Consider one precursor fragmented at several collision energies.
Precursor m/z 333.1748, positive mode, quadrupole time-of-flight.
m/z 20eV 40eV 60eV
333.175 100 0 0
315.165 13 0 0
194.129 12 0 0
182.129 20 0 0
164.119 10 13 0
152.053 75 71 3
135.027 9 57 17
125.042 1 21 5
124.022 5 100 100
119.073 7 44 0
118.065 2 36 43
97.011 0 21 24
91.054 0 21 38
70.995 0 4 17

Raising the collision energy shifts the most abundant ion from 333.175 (C17H25N4OS+) to 124.022 (C6H6NS+).
Which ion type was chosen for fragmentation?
[M+H]+
Best-fit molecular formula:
C17H24N4OS
Assigned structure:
CCn1ccnc1C1OCCC1NCc1cnc(C2CCC2)s1
Title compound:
(2S,3S)-N-[(2-cyclobutyl-1,3-thiazol-5-yl)methyl]-2-(1-ethyl-1H-imidazol-2-yl)oxolan-3-amine
